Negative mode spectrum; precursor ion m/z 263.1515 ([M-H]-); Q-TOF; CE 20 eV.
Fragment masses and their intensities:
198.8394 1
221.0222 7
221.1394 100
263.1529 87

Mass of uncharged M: 264.1586
Determine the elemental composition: C13H20N4O2
Structure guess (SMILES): CC(=O)N1CCC(C)(C(=O)Nc2cn(C)nc2C)C1
